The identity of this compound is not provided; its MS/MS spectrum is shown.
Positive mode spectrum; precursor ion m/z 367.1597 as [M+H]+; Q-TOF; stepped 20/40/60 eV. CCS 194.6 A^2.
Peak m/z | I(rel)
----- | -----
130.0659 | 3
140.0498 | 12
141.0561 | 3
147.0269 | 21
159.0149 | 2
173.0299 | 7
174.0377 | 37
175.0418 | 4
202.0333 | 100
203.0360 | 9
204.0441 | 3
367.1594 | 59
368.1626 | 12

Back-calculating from [M+H]+, 367.1597 - 1.0073 yields a neutral mass of 366.1524 Da.
Only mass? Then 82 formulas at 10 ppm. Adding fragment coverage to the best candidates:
C17H23FN4O2S -0.4 ppm, 88%
C20H22N4OS +2.7 ppm, 93%
C12H18N10O4 +3.2 ppm, 86%
We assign C20H22N4OS, which fits the MS/MS peaks best (+2.7 ppm; RDBE = 12).
Observed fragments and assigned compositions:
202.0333 C11H8NOS+, loss of C9H15N3
174.0377 C10H8NS+, loss of C10H15N3O
173.0299 C10H7NS+, loss of C10H16N3O
130.0659 C9H8N+, loss of C11H15N3OS
Interpreted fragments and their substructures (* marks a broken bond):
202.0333 *C(=O)c1ccc(-c2ccsc2)nc1C
174.0377 *c1ccc(-c2ccsc2)nc1C
173.0299 *c1ccc(-c2ccsc2)nc1C
Output: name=2-methyl-3-{4-[(1H-pyrazol-1-yl)methyl]piperidine-1-carbonyl}-6-(thiophen-3-yl)pyridine; formula=C20H22N4OS; smiles=C(C1CCN(C(=O)c2ccc(-c3ccsc3)nc2C)CC1)n1cccn1
